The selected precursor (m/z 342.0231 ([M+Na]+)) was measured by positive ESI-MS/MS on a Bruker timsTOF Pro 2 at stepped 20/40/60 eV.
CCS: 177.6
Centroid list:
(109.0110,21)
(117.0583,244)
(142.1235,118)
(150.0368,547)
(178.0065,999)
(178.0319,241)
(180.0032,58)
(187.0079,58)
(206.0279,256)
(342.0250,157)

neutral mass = 319.0337
fragments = 187.0079 C10H5NOS+, 178.0319 C9H8NOS+, 178.0065 C7H7NaO2S+
formula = C15H13NO3S2
rdbe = 10
smiles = COc1ccccc1S(=O)Cc1ncc(-c2cccs2)o1
